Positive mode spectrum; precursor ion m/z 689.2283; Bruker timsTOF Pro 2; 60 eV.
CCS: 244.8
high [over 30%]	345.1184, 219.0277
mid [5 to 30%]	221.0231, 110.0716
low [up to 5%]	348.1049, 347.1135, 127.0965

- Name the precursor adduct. [2M+H]+
- Monoisotopic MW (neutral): 344.1107
- Provide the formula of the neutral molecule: C17H17FN4OS
- Give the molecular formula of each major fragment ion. 345.1184 C17H18FN4OS+, 219.0277 C12H8FOS+, 110.0716 C5H8N3+
- Compound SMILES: Cc1sc(C(=O)NCc2nnc(C)n2C)cc1-c1ccc(F)cc1
